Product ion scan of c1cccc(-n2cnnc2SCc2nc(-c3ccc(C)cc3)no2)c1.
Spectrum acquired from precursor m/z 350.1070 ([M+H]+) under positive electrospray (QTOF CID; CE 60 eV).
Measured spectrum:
- intense (over 30%): 77.039 [C6H5+] 136.022
- moderate (5 to 30%): 91.054 [C7H7+] 128.049 129.045 [C8H5N2+] 131.061 [C8H7N2+] 132.068 [C8H8N2+] 146.072 [C8H8N3+]
Ion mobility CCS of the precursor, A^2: 184.5
